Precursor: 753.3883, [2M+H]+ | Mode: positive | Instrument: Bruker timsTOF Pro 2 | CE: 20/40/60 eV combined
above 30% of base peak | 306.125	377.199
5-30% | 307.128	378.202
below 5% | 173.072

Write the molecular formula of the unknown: C22H24N4O2
Report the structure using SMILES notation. Cc1cc(C(=O)N2CCCC2)ccc1NCc1cc(=O)n2cccc(C)c2n1
Exam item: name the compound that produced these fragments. 9-methyl-2-({[2-methyl-4-(pyrrolidine-1-carbonyl)phenyl]amino}methyl)-4H-pyrido[1,2-a]pyrimidin-4-one
